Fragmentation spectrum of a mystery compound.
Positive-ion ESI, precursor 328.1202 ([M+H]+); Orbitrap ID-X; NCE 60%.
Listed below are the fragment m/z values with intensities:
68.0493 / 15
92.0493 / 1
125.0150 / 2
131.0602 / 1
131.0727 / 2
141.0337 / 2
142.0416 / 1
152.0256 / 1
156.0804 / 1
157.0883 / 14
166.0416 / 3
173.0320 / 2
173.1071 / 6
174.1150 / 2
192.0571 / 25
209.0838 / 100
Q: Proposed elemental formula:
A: C18H18ClN3O
Q: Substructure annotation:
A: urea; benzene ring; aryl chloride
Q: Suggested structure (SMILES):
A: Cc1ccc(N(C(=O)Nc2ccccc2)C2=NCCC2)cc1Cl
